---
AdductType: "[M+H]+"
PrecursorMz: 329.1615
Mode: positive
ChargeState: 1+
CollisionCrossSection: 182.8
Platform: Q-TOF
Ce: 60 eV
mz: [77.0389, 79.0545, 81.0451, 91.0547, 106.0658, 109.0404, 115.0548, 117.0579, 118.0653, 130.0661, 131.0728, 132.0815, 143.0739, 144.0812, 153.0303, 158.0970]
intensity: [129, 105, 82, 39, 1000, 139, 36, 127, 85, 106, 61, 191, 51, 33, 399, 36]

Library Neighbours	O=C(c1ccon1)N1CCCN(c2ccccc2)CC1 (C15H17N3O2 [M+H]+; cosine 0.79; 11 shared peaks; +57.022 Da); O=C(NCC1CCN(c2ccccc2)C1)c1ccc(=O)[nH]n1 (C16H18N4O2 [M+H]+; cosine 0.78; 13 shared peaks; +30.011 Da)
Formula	C17H20N4O3
Smiles	Cn1nc(C(=O)O)cc1C(=O)NCCC1CCc2ccccc2N1
